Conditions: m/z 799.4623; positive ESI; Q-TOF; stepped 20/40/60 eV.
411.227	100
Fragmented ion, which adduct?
[2M+Na]+
Composition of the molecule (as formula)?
C22H32N2O4
